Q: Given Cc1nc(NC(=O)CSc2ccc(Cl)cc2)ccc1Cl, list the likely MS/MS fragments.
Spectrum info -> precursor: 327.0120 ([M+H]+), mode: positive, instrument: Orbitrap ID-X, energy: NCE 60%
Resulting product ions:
[44.979, 31] [98.096, 4] [110.060, 4] [115.018, 3] [126.011, 3]
[142.029, 39] [143.037, 100] [144.021, 20] [155.037, 17] [156.987, 35]
[183.032, 11]
